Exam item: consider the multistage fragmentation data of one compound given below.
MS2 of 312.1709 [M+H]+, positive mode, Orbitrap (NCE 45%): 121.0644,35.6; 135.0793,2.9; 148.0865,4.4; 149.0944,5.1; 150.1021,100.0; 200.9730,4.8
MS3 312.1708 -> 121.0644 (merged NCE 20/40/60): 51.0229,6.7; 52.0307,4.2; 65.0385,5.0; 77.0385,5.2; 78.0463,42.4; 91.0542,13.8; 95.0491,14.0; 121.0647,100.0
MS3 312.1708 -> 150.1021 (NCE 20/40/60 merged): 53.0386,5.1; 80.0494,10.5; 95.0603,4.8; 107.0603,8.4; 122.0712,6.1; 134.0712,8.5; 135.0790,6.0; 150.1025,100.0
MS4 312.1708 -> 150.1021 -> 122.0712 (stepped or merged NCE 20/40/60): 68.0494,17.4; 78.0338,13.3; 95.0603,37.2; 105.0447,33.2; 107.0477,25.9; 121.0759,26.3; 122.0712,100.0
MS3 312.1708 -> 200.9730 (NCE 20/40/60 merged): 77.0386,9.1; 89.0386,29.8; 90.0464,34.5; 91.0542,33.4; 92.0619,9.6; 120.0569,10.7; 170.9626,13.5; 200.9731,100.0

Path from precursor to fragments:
C18H22N3O2+ -(C10H13N3O)-> C8H9O+
C18H22N3O2+ -(C10H10O2)-> C8H12N3+ -(C2H4)-> C6H8N3+
{"formula": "C18H21N3O2", "smiles": "COc1ccc(CCC(=O)N2CCNc3ncc(C)cc32)cc1"}
